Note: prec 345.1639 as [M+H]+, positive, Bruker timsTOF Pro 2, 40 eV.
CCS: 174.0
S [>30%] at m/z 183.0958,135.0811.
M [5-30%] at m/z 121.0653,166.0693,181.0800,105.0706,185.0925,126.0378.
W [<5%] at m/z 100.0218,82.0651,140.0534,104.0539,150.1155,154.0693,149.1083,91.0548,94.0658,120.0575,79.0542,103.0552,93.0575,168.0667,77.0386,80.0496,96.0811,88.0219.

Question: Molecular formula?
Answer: C19H24N2O2S
Question: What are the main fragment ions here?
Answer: 183.0958 C9H15N2S+, 181.0800 C9H13N2S+, 166.0693 C9H12NS+, 135.0811 C9H11O+, 121.0653 C8H9O+
Question: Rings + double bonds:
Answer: 9
Question: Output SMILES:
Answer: C1CN(C(=O)CCc2cccc(OC)c2)CCC1c1nc(C)cs1
